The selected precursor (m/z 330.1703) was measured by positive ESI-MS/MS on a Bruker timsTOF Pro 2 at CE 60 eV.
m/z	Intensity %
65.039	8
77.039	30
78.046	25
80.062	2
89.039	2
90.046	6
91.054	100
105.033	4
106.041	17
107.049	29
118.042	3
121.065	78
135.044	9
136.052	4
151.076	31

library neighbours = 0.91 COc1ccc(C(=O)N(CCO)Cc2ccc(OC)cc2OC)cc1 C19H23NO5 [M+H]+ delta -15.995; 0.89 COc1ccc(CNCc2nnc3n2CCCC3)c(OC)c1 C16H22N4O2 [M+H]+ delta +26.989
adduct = [M+H]+
formula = C19H23NO4
fragments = 151.076 C9H11O2+; 121.065 C8H9O+; 107.049 C7H7O+; 91.054 C7H7+; 77.039 C6H5+
diagnostic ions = 121.065 = methoxybenzyl, 107.049 = hydroxybenzyl, 91.054 = benzyl/tropylium, 77.039 = phenyl
smiles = COc1cccc(CNC(=O)CCc2ccc(OC)c(OC)c2)c1
